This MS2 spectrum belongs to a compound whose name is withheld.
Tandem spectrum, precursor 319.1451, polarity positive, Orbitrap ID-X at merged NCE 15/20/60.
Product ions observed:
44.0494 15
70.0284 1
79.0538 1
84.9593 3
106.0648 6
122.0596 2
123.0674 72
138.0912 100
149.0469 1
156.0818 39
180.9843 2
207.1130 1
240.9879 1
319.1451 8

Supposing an [M+H]+ ion, M works out to 319.1451 - 1.0073 = 318.1378 Da.
Exam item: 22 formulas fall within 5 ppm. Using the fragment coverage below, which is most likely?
C17H19FN2O3 -0.5 ppm, 97%
C12H20ClFN6O +2.2 ppm, 97%
C10H19FN8OS -2.6 ppm, 97%
C14H20F2N2O4 -4.1 ppm, 97%
C10H16F2N8O2 +4.4 ppm, 97%
Although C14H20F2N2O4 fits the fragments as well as C17H19FN2O3 does, the formula is C17H19FN2O3 (-0.5 ppm, RDBE 9).
Candidate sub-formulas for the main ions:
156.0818 C8H11FNO+, loss of C9H9NO2
138.0912 C8H12NO+, loss of C9H8FNO2
123.0674 C7H9NO+, loss of C10H11FNO2
106.0648 C7H8N+, loss of C10H12FNO3
44.0494 C2H6N+, loss of C15H14FNO3
The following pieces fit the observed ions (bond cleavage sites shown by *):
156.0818 *NCCOc1ccc(F)cc1
138.0912 *Nc1cc(C)ccc1OC
106.0648 *Nc1cc(C)ccc1*
Annotation: COc1ccc(C)cc1NC(=O)NCCOc1ccc(F)cc1, C17H19FN2O3
Heads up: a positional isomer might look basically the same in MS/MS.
